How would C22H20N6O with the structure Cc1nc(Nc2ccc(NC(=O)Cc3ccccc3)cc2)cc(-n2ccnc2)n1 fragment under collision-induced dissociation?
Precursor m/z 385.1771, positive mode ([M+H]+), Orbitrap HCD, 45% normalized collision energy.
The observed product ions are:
44.0494	9
69.0445	51
84.0806	24
91.0541	27
93.0572	36
131.0603	29
155.1178	9
158.0712	19
185.0709	13
227.0815	64
266.1274	7
267.1353	6
276.1132	100
286.1098	6
317.1399	10
385.1773	54
